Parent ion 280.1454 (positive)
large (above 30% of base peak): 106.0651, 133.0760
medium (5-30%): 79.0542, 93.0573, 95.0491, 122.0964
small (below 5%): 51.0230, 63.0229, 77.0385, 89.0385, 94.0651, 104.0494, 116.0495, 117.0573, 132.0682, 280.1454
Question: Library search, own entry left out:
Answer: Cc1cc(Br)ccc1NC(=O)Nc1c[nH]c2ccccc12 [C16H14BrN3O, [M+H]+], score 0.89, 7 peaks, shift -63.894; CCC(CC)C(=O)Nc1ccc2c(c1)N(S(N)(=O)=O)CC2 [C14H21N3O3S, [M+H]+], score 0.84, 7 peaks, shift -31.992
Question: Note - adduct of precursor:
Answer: [M+H]+
Question: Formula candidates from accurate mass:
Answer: C14H18FN3O2 (-0.7 ppm), C9H19ClFN7 (+2.4 ppm), C7H18FN9S (-3.1 ppm), C17H17N3O (+3.4 ppm), C11H19F2N3O3 (-4.7 ppm); 9 CHNOPSFCl formulas within 5 ppm
Question: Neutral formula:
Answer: C17H17N3O
Question: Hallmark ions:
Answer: 77.0385 = phenyl
Question: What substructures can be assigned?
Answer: urea; benzene ring; indole
Question: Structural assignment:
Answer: N(C(=O)Nc1c[nH]c2ccccc12)c1ccc(CC)cc1
Question: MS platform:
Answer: Orbitrap ID-X, MSn scans merged into one pseudo-MS2
Question: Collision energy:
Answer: stepped or merged NCE 20/30/40/60
